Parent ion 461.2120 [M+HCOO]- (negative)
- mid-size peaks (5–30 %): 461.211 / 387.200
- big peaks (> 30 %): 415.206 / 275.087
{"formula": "C21H26F2N6O", "fragments": "415.206 C21H25F2N6O-", "smiles": "CC(C)(C(NC(=O)c1cn(CCCC#N)nn1)c1ccc(F)c(F)c1)N1CCCC1", "instrument": "Bruker timsTOF Pro 2", "collision_energy": "20 eV", "ccs": "210.2"}
